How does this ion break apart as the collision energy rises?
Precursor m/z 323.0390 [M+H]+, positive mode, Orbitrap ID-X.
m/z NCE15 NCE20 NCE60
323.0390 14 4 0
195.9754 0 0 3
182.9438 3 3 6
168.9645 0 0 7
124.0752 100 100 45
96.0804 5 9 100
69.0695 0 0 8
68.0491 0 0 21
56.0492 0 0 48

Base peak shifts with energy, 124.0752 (C7H10NO+) first, then 96.0804 (C6H10N+) at the top of the ramp.
fragments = 124.0752 C7H10NO+, 96.0804 C6H10N+, 68.0491 C4H6N+, 56.0492 C3H6N+
formula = C14H15BrN2O2
smiles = c1cc(C(=O)NC2CC(=O)N(C3CC3)C2)ccc1Br
